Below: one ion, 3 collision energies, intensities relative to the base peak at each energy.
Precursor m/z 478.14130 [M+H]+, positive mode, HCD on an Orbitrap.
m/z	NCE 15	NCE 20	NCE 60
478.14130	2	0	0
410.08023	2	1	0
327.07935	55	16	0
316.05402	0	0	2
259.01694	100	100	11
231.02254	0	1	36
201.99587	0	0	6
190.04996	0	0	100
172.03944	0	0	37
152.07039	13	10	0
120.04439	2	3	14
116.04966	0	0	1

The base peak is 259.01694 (C12H7N2O3S+) when the collision energy is low and 190.04996 (C10H8NO3+) when it is high.
1. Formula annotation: C25H23N3O5S
2. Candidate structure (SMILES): COC(=O)c1ccccc1NC(=O)CSc1nc2c(oc3ccccc32)c(=O)n1C1CCCC1
